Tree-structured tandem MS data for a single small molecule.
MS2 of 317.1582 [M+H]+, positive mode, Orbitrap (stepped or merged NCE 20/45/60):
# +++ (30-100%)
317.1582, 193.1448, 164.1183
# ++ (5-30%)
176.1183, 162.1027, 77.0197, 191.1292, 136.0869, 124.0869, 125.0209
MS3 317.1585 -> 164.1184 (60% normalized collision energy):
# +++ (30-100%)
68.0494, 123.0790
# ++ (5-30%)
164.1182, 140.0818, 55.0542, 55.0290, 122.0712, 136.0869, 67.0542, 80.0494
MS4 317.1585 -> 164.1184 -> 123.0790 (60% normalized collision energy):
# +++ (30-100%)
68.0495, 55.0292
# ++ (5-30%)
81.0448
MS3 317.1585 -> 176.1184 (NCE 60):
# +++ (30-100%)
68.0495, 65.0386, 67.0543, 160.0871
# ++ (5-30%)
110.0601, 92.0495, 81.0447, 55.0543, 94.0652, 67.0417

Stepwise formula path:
C14H20F3N4O+ -(C5H6F3NO)-> C9H14N3+ -(C3H5)-> C6H9N3+
C14H20F3N4O+ -(C4H6F3NO)-> C10H14N3+
Q: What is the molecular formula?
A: C14H19F3N4O
Q: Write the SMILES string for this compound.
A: O=C(CCC(F)(F)F)N1CCCC(c2n[nH]c(C3CC3)n2)C1
